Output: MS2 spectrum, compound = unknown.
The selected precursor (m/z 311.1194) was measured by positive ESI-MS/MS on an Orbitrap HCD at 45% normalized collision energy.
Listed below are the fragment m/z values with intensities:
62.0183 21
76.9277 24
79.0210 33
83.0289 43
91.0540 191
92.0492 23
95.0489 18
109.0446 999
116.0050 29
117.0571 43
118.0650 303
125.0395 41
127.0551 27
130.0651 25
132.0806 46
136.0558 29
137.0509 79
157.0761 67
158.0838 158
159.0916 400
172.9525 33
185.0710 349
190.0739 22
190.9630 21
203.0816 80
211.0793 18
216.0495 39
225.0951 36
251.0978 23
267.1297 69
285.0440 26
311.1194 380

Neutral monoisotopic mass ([M+H]+): 311.1194 - 1.0073 = 310.1121 Da
Only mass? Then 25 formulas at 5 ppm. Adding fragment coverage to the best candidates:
C9H17F2N6O2P +0.8 ppm, 94%
C18H15FN2O2 +1.2 ppm, 93%
C8H13F3N8O2 +2.5 ppm, 94%
C15H16F2N2O3 -2.5 ppm, 91%
Tie-break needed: C18H15FN2O2 = C8H13F3N8O2 on fragment coverage. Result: C18H15FN2O2 (+1.2 ppm, RDBE 12).
Interpretation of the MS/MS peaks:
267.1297 C17H16FN2+, loss of carbon dioxide (CO2)
203.0816 C11H11N2O2+, loss of C7H5F
185.0710 C11H9N2O+, loss of C7H7FO
159.0916 C10H11N2+, loss of C8H5FO2
158.0838 C10H10N2+, loss of C8H6FO2
109.0446 C7H6F+, loss of C11H10N2O2; fluorobenzyl
91.0540 C7H7+, loss of C11H9FN2O2
Putative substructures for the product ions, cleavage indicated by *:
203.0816 *OC(=O)c1cnn(-c2ccccc2)c1C
185.0710 *C(=O)c1cnn(-c2ccccc2)c1C
159.0916 *c1cnn(-c2ccccc2)c1C
158.0838 *c1cnn(-c2ccccc2)c1C
On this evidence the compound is (3-fluoro-2-methylphenyl) 5-methyl-1-phenylpyrazole-4-carboxylate (C18H15FN2O2), SMILES Cc1c(F)cccc1OC(=O)c1cnn(-c2ccccc2)c1C.
